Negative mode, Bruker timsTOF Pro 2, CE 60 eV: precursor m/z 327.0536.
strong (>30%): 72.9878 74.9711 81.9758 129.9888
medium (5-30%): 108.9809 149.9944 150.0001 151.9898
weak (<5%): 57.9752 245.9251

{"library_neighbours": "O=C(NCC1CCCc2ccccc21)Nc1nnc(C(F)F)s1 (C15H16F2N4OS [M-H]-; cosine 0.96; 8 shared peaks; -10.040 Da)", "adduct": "[M-H]-", "neutral_mass": "328.0606", "formula": "C13H11F3N4OS", "fragments": "149.9944 C3H2F2N3S-", "rdbe": "9", "name": "1-[5-(difluoromethyl)-1,3,4-thiadiazol-2-yl]-3-[(1R,2S)-2-(4-fluorophenyl)cyclopropyl]urea", "smiles": "O=C(Nc1nnc(C(F)F)s1)NC1CC1c1ccc(F)cc1"}
